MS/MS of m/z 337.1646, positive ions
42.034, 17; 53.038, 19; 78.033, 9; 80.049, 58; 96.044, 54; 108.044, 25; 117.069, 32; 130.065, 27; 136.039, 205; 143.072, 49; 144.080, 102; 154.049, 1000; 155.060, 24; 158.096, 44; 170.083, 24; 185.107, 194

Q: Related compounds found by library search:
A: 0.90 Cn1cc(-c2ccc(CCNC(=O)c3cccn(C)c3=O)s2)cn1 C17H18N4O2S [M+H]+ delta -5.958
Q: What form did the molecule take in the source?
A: [M+H]+
Q: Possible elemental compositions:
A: C12H17FN10O (+0.7 ppm), C11H24N6O4S (-1.9 ppm), C13H25ClN4O4 (+2.6 ppm), C11H21F5N4O2 (-3.4 ppm), C19H20N4O2 (-3.9 ppm); 24 CHNOPSFCl formulas within 5 ppm
Q: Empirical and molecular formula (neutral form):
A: C19H20N4O2
Q: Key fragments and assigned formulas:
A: 185.107 C12H13N2+, 136.039 C7H6NO2+, 80.049 C5H6N+
Q: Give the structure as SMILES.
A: c1cc(CCNC(=O)c2cccn(C)c2=O)ccc1-c1cnn(C)c1
Q: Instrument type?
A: Orbitrap ID-X
Q: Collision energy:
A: NCE 60%
